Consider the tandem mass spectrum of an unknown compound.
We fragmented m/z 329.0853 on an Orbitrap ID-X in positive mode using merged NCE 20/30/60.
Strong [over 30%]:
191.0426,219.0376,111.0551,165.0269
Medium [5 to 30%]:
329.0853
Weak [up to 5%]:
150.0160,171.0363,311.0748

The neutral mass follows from [M+H]+ as 329.0853 - 1.0073 = 328.0780 Da.
Taking C13H11F3N4O3 from the 43 candidates at 5 ppm (-0.9 ppm error, RDBE 9).
Sub-formulas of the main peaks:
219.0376 C8H6F3N2O2+, loss of C5H6N2O
191.0426 C7H6F3N2O+, loss of C6H6N2O2
165.0269 C5H4F3N2O+, loss of C8H8N2O2
111.0551 C5H7N2O+, loss of C8H5F3N2O2
Product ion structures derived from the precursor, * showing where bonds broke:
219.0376 *C(=O)C(C)n1nc(C(F)(F)F)ccc1=O
191.0426 *C(C)n1nc(C(F)(F)F)ccc1=O
165.0269 *n1nc(C(F)(F)F)ccc1=O
111.0551 *Nc1ncccc1O
Formula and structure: C13H11F3N4O3; FC(F)(F)c1ccc(=O)n(C(C)C(=O)Nc2ncccc2O)n1
